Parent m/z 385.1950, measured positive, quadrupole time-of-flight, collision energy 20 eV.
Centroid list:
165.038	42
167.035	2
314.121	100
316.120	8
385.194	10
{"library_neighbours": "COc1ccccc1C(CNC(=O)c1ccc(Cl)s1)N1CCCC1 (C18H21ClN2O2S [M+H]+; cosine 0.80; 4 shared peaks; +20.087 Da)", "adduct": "[M+H]+", "formula": "C22H28N2O2S", "fragments": "314.121 C18H20NO2S+; 165.038 C9H9OS+", "groups": "amide; methoxy; tertiary amine; thioether; benzene ring; pyrrolidine", "smiles": "COc1ccc(C(CNC(=O)c2ccc(CSC)cc2)N2CCCC2)cc1"}
